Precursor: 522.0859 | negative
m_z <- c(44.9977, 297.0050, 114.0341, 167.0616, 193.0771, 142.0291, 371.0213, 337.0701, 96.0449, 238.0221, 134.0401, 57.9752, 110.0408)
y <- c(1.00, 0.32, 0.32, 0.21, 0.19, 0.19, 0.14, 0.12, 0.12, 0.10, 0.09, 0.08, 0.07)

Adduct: [M+HCOO]-
Formula: C21H15F4N5O2S
Class: Azolidines / Imidazolidines
Smiles: CNC(=O)c1ccc(N2C(=S)N(c3cnc(C#N)c(C(F)(F)F)c3)C(=O)C23CCC3)cc1F
Name: apalutamide
Instrument: Orbitrap ID-X
Collision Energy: NCE 60%
